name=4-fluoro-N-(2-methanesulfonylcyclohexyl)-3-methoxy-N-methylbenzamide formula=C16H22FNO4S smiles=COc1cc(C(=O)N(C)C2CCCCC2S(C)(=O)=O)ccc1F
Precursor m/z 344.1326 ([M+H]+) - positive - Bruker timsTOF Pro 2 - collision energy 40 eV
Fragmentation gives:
strong (>30%): 153.0353
medium (5-30%): 125.0402 95.0297
weak (<5%): 77.0393 110.0166
CCS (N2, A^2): 175.0
